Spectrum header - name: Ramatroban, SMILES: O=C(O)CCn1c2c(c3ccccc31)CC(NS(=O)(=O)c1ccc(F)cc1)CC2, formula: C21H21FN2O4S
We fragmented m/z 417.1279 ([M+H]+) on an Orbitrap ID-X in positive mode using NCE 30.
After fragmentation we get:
182.096	6
215.094	2
216.102	14
242.117	100
